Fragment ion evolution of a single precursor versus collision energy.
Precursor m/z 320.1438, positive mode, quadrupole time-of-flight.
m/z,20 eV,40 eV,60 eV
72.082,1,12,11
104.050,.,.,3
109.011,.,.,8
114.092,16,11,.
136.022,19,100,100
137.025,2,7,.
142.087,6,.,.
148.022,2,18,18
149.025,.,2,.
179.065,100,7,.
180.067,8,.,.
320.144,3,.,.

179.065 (C9H11N2S+) dominates at low energy and 136.022 (C7H6NS+) at high energy.
Q: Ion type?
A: [M+H]+
Q: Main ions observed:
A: 179.065 C9H11N2S+, 148.022 C8H6NS+, 136.022 C7H6NS+, 114.092 C6H12NO+, 72.082 C4H10N+
Q: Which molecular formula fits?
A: C16H21N3O2S
Q: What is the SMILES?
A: CC(=O)NC(C(=O)N(C)Cc1nc2ccccc2s1)C(C)C
